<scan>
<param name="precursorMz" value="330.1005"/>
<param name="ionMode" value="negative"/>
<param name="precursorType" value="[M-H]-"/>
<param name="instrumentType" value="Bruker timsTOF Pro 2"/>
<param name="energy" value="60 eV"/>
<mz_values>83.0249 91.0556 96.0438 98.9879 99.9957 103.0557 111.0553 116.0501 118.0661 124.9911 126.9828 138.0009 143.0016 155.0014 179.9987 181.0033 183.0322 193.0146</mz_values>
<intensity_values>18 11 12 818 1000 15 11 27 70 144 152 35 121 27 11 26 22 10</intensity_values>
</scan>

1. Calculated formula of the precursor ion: C17H17ClN3O2-
2. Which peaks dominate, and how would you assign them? 143.0016 C5H4ClN2O-, 138.0009 C6H3ClN2-, 126.9828 C5H2ClNO-, 124.9911 C5H2ClN2-, 118.0661 C8H8N-, 99.9957 C4H3ClN-, 98.9879 C4H2ClN-
3. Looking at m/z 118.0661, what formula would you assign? C8H8N-
4. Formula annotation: C17H18ClN3O2
5. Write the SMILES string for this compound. O=C(NC(Cc1ccccc1)C(=O)NC1CC1)c1cc(Cl)c[nH]1
6. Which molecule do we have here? 2-[(4-chloro-1H-pyrrol-2-yl)formamido]-N-cyclopropyl-3-phenylpropanamide
